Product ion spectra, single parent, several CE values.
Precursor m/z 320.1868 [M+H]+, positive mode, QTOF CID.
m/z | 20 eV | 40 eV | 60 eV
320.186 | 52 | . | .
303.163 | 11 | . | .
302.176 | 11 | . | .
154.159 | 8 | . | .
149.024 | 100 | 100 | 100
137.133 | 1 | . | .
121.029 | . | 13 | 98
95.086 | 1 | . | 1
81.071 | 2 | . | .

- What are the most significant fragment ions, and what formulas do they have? 303.163 C18H23O4+, 302.176 C18H24NO3+, 149.024 C8H5O3+, 121.029 C7H5O2+
- So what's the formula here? C18H25NO4
- Elucidated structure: C(O)C(CNC(=O)c1ccc2c(c1)OCO2)CC1CCCCC1
